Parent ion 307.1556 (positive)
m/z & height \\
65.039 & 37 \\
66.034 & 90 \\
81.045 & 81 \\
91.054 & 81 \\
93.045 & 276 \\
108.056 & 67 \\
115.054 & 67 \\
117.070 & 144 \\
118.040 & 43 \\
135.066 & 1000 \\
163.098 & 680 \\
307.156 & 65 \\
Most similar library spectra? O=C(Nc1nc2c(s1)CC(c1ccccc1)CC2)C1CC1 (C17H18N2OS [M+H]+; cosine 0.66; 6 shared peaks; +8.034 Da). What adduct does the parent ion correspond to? [M+H]+. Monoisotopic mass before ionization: 306.1481. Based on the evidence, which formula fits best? C18H18N4O. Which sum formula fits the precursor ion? C18H19N4O+. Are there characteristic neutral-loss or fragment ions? 91.054 = benzyl/tropylium. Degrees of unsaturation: 12. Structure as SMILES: CCn1c(NC(=O)C2Cc3ccccc3C2)nc2cccnc21. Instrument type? Orbitrap ID-X, MSn scans merged into one pseudo-MS2. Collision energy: merged NCE 20/30/40/60.
